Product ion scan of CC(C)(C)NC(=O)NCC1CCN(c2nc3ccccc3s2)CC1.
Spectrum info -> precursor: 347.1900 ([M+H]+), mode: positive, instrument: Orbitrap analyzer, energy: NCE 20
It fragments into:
MZ 123.055 rel 3
MZ 248.122 rel 16
MZ 274.101 rel 32
MZ 291.127 rel 14
MZ 347.189 rel 100
